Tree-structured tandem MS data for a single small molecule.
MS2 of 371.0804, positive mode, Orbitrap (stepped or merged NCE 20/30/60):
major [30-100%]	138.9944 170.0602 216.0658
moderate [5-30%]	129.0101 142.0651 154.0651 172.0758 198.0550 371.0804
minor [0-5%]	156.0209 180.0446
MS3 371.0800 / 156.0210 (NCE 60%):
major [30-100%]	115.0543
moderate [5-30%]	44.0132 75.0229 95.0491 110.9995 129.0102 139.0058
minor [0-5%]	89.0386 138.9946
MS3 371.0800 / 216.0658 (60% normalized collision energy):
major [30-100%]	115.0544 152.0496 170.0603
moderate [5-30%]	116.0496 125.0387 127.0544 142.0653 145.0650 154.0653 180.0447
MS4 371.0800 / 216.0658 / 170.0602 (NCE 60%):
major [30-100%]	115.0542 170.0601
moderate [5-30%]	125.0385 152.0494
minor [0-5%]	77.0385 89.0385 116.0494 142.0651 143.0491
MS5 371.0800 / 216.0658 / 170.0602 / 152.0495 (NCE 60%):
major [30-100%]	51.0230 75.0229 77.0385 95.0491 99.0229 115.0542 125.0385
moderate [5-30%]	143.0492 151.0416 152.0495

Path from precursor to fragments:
C19H16ClN2O4+, minus C12H9NO3 gives C7H7ClNO+
C19H16ClN2O4+, minus C7H6ClNO gives C12H10NO3+, minus CH2O2 gives C11H8NO+, minus H2O gives C11H6N+
- which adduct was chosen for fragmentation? [M+H]+
- Molecular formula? C19H15ClN2O4
- Structure, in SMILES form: C(c1cc(=O)[nH]c2ccccc12)C(NC(=O)c1ccc(Cl)cc1)C(=O)O
- Which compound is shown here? rebamipide
